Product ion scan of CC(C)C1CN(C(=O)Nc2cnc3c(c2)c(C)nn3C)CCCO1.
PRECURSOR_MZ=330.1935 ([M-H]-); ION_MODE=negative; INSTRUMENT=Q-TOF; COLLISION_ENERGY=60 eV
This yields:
- Less abundant (5-30%): 172.0379; 161.0815; 110.0968; 105.0332; 80.0482
- Abundant (>30%): 146.0604; 112.1111
CCS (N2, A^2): 198.0
